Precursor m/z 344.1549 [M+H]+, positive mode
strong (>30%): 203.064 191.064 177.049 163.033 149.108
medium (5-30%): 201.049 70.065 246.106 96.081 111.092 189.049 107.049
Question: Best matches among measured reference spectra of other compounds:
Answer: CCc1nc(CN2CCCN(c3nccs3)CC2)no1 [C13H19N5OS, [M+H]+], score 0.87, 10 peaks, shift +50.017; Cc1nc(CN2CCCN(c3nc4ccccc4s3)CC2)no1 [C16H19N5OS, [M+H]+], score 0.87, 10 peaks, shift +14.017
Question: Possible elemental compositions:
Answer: C17H21N5OS (+2.7 ppm), C15H23FN3O3P (+4.4 ppm), C10H22FN5O7 (-7.9 ppm); 50 CHNOPSFCl formulas within 10 ppm
Question: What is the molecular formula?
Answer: C17H21N5OS
Question: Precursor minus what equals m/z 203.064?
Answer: C6H11N3O
Question: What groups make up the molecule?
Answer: tertiary amine; benzene ring; thiazole
Question: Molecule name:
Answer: 2-{4-[(5-ethyl-1,2,4-oxadiazol-3-yl)methyl]-1,4-diazepan-1-yl}-1,3-benzothiazole
Question: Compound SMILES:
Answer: CCc1nc(CN2CCCN(c3nc4ccccc4s3)CC2)no1
Question: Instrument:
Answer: Bruker timsTOF Pro 2
Question: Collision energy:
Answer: 40 eV
Question: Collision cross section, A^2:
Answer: 177.1
